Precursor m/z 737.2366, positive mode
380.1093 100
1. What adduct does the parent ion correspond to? [2M+Na]+
2. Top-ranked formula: C19H19NO6
3. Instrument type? Bruker timsTOF Pro 2
4. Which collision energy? 60 eV
5. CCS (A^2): 265.8
